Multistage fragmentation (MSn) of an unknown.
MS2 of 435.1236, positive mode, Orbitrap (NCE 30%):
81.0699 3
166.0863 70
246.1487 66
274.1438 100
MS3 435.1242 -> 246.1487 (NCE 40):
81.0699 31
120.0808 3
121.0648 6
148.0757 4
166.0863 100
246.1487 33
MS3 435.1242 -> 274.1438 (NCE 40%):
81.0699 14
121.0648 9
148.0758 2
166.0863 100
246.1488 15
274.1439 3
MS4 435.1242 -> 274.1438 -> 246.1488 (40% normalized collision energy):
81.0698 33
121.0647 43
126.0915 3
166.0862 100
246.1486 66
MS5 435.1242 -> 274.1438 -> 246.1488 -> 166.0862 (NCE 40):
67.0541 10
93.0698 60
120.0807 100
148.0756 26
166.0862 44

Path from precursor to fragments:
C22H25Cl2N2O3+ -(C7H5Cl2NO)-> C15H20NO2+
C22H25Cl2N2O3+ -(C6H5Cl2N)-> C16H20NO3+ -(CO)-> C15H20NO2+ -(C6H8)-> C9H12NO2+
{"adduct": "[M+H]+", "formula": "C22H24Cl2N2O3", "smiles": "O=C(Nc1ccc(Cl)c(Cl)c1)C1CCC(N2C(=O)C3C4CCC(C4)C3C2=O)CC1"}
